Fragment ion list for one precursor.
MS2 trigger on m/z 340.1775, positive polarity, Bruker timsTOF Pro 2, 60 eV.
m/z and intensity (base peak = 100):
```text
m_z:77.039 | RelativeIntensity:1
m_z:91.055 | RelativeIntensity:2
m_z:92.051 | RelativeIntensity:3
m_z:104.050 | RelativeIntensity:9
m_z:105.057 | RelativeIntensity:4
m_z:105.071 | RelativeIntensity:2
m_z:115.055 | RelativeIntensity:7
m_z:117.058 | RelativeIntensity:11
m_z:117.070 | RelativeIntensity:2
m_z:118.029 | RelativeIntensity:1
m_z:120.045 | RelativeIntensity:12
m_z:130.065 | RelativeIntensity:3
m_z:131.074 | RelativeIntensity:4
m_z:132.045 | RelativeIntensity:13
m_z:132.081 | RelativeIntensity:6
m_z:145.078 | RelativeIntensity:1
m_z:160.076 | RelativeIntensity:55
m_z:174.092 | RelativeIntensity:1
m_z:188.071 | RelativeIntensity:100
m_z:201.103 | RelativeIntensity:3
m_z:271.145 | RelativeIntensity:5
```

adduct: [M+H]+
neutral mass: 339.1695
precursor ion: C18H22N5O2+
fragments: 188.071 C11H10NO2+, 160.076 C10H10NO+, 132.045 C8H6NO+, 120.045 C7H6NO+, 117.058 C8H7N+
formula: C18H21N5O2
rdbe: 11
groups: amide; lactam; benzene ring; pyrrolidine
smiles: C1(Cn2ccnn2)CCCN1C(=O)c1ccc(N2CCCC2=O)cc1
